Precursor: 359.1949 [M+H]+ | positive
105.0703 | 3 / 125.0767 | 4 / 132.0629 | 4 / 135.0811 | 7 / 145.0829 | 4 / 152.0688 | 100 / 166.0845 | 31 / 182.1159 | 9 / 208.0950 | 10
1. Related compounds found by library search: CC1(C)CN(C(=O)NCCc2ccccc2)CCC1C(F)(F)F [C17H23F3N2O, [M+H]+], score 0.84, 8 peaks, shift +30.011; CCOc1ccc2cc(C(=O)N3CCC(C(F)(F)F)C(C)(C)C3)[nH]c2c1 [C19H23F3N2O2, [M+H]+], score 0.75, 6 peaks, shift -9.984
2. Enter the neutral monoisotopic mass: 358.1868
3. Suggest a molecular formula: C18H25F3N2O2
4. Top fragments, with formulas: 208.0950 C9H13F3NO+; 182.1159 C8H15F3N+; 166.0845 C7H11F3N+; 152.0688 C6H9F3N+; 132.0629 C6H8F2N+
5. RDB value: 6
6. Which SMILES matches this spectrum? COc1ccccc1CCNC(=O)N1CCC(C(F)(F)F)C(C)(C)C1
7. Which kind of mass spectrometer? Bruker timsTOF Pro 2
8. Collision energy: 40 eV
9. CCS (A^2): 177.7
